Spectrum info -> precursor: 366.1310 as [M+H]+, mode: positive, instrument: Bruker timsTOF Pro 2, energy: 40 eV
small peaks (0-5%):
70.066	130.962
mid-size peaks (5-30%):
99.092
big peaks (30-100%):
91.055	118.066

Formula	C17H23N3O2S2
Groups	tertiary amine; sulfonamide; benzene ring; piperazine; thiophene
Smiles	CN1CCN(Cc2ccc(CNS(=O)(=O)c3cccs3)cc2)CC1
